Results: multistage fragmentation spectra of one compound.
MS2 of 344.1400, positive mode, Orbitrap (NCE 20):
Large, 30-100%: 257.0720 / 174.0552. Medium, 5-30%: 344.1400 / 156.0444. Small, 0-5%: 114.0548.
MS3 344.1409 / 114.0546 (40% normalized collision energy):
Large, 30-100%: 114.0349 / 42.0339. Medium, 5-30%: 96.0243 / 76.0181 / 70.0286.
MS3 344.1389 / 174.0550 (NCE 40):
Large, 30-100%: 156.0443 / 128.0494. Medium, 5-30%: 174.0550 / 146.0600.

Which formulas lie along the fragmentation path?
C18H19FN3O3+, minus C13H11FN2O gives C5H8NO2+
C18H19FN3O3+, minus C8H11FN2O gives C10H8NO2+
Q: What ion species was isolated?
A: [M+H]+
Q: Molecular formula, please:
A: C18H18FN3O3
Q: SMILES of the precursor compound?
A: O=C(Nc1ccc(C)c(C(=O)N2CCOCC2)c1)c1ccc(F)cn1
Q: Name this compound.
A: 5-fluoro-N-[4-methyl-3-(morpholine-4-carbonyl)phenyl]pyridine-2-carboxamide
